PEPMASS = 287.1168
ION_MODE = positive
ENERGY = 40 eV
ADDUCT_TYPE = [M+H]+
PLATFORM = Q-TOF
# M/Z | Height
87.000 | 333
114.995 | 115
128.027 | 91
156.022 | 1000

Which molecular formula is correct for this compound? C13H19ClN2O3. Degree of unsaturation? 5. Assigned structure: COc1ncc(CN2CC(CO)C(CO)C2)cc1Cl.
